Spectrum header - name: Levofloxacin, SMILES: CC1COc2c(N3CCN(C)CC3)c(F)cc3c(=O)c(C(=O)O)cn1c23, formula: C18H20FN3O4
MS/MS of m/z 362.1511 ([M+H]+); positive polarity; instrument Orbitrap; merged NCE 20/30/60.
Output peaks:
<pre>
42.0340 (6) C2H4N+
58.0652 (30) C3H8N+
70.0652 (18) C4H8N+
72.0808 (6) C4H10N+
178.0302 (4) C9H5FNO2+
179.0382 (11) C9H6FNO2+
192.0458 (3) C10H7FNO2+
193.0413 (6) C9H6FN2O2+
199.0506 (4)
205.0413 (14) C10H6FN2O2+
205.0777 (10) C11H10FN2O+
219.0572 (21) C11H8FN2O2+
221.0727 (31) C11H10FN2O2+
233.0732 (3) C12H10FN2O2+
245.0726 (3) C13H10FN2O2+
247.0885 (5) C13H12FN2O2+
261.1038 (68) C14H14FN2O2+
316.1462 (5) C17H19FN3O2+
318.1614 (100) C17H21FN3O2+
362.1511 (46) C18H21FN3O4+
</pre>
